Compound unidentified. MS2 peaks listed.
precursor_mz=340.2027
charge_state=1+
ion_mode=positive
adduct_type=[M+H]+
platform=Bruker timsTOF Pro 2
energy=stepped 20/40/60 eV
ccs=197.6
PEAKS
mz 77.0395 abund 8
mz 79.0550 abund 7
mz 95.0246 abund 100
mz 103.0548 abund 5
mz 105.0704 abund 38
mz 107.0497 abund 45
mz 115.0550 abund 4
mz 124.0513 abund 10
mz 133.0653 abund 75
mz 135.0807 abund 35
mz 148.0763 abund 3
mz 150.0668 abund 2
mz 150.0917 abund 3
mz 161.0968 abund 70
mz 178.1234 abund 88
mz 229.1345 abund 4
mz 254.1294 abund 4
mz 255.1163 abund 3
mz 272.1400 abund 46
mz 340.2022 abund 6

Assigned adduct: [M+H]+. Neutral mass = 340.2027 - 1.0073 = 339.1954 Da.
My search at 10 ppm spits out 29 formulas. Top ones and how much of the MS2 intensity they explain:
C20H25N3O2 +2.2 ppm, 99%
C15H26ClN7 +4.7 ppm, 92%
C13H22FN9O +6.7 ppm, 99%
Equal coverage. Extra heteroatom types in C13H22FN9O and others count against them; C20H25N3O2 stands (+2.2 ppm, RDBE 10).
Sub-formulas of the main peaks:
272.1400 C15H18N3O2+, loss of C5H8
178.1234 C11H16NO+, loss of C9H10N2O
161.0968 C11H13O+, loss of C9H13N3O
135.0807 C9H11O+, loss of C11H15N3O
133.0653 C9H9O+, loss of C11H17N3O
124.0513 C5H6N3O+, loss of C15H20O
107.0497 C7H7O+, loss of C13H19N3O
105.0704 C8H9+, loss of C12H17N3O2
95.0246 C4H3N2O+, loss of C16H23NO
Annotated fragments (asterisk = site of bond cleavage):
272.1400 *n1nccc1C(=O)NC1CC1c1ccc(OCC)cc1
178.1234 *NC1CC1c1ccc(OCC)cc1
161.0968 *C1CC1c1ccc(OCC)cc1
135.0807 *C(*)c1ccc(OCC)cc1
The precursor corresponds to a C20H25N3O2 species with structure CCOc1ccc(C2CC2NC(=O)c2ccnn2C2CCCC2)cc1.
Can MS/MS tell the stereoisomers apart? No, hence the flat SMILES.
